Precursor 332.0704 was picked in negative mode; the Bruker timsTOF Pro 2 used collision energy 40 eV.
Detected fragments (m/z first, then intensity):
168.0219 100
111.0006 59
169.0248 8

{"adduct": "[M-H]-", "formula": "C17H16ClNO4", "precursor_ion": "C17H15ClNO4-", "groups": "carboxylic acid, amide, benzene ring, aryl chloride", "smiles": "CN(Cc1ccc(OCC(=O)O)cc1)C(=O)c1ccccc1Cl"}
